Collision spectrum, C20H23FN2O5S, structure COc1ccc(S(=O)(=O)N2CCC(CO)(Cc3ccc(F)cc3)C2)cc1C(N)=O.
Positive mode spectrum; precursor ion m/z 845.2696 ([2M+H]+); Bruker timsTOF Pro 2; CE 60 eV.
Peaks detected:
strong (>30%): 214.0177 405.1280 [C20H22FN2O4S+] 406.1124 [C20H21FNO5S+]
medium (5-30%): 150.0550 [C8H8NO2+] 190.1024 [C12H13FN+] 206.0979 [C12H13FNO+] 208.1150 243.0447 280.0653 423.1383 [C20H24FN2O5S+]
weak (<5%): 135.0444 [C8H7O2+]
